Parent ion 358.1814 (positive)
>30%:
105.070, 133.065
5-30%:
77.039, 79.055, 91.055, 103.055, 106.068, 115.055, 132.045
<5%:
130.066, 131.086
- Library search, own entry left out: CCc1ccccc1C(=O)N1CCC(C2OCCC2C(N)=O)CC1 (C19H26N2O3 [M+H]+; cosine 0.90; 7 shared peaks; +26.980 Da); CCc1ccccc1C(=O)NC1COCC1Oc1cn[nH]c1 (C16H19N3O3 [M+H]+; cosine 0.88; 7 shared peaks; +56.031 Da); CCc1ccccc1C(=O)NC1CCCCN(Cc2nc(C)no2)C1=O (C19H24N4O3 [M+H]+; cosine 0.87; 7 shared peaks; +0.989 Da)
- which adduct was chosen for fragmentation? [M+H]+
- What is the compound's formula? C24H23NO2
- Output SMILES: C(c1ccccc1)c1ccccc1NC(=O)CC1OCCc2ccccc21
- Instrument: Bruker timsTOF Pro 2
- Which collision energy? 60 eV
